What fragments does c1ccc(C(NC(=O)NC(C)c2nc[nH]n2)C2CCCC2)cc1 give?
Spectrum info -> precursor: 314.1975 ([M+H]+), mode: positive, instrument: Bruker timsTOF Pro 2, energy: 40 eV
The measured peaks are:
|m/z|Relative intensity|
|:---|:---|
|81.0689|4|
|91.0542|41|
|96.0558|100|
|113.0820|14|
